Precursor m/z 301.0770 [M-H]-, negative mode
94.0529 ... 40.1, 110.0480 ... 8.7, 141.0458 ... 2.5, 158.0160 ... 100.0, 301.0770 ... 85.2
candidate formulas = C9H17F3N4S2 (-1.3 ppm), C14H14N4O2S (+1.8 ppm), C13H19Cl2F3 (+8.9 ppm); 53 CHNOPSFCl formulas within 10 ppm
formula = C14H14N4O2S
fragments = 94.0529 C5H6N2-
smiles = Cc1n[nH]c(C)c1S(=O)(=O)N1CCc2ccc(C#N)cc21
instrument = Bruker timsTOF Pro 2
collision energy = 20/40/60 eV combined
ccs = 164.5
